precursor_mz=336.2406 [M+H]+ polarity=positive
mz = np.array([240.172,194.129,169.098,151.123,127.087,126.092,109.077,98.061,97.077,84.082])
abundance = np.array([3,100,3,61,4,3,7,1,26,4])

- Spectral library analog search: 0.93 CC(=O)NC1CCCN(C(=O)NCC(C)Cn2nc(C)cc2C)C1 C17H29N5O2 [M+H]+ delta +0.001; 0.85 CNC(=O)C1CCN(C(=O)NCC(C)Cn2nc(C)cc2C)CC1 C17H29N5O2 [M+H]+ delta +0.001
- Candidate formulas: C17H29N5O2 (+3.6 ppm), C12H30ClN9 (+6.1 ppm), C22H29N3 (-8.4 ppm); 10 CHNOPSFCl formulas within 10 ppm
- State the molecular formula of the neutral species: C17H29N5O2
- Assigned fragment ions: 194.129 C10H16N3O+, 151.123 C9H15N2+, 109.077 C6H9N2+, 97.077 C5H9N2+, 84.082 C5H10N+
- Key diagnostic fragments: 84.082 = tetrahydropyridinium (piperidine type)
- Translate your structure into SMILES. CC(=O)N1CCC(NC(=O)NCC(C)Cn2nc(C)cc2C)CC1
- Which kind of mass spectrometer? Bruker timsTOF Pro 2
- Which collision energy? 40 eV
- CCS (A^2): 187.2
